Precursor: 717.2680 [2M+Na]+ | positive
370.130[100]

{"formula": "C18H22ClN3O2", "rdbe": "9", "instrument": "Bruker timsTOF Pro 2", "collision_energy": "40 eV", "ccs": "272.1"}
